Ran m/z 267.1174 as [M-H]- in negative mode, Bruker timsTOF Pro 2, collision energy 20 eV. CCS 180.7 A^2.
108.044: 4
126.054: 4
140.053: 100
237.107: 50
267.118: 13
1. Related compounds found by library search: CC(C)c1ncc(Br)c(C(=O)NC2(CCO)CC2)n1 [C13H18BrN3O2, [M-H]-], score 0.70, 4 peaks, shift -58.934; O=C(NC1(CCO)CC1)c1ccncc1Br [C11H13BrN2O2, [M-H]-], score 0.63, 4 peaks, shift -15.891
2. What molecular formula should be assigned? C13H20N2O2S
3. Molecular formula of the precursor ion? C13H19N2O2S-
4. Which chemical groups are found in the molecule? amide; alcohol; thiazole
5. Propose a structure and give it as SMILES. CC(C)(C)c1ncc(C(=O)NC2(CCO)CC2)s1
